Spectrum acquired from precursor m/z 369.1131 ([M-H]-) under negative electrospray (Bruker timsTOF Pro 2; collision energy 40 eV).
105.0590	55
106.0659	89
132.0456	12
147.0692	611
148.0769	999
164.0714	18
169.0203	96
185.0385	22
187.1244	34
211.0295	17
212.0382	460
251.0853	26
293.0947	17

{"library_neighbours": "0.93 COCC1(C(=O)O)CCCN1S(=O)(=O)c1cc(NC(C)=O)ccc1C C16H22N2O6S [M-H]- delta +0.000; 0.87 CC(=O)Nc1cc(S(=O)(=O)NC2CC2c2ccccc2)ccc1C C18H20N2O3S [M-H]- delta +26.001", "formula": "C16H22N2O6S", "precursor_ion": "C16H21N2O6S-", "smiles": "C(OC)C1(C(=O)O)CCCN1S(=O)(=O)c1ccc(C)c(NC(C)=O)c1", "name": "1-(3-acetamido-4-methylbenzenesulfonyl)-2-(methoxymethyl)pyrrolidine-2-carboxylic acid"}
